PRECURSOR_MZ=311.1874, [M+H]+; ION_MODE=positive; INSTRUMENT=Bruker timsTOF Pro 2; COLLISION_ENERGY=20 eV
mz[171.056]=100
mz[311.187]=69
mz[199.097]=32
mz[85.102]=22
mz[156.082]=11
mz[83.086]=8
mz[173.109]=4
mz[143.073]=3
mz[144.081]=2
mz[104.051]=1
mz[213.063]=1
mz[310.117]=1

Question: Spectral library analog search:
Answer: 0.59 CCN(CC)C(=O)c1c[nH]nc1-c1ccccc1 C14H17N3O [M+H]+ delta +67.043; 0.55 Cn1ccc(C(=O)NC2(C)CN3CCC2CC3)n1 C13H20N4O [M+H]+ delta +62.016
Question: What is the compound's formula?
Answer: C18H22N4O
Question: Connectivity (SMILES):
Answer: n1nn(-c2ccccc2)c2c1CN(C(=O)C(C)(C)C(=C)C)CC2
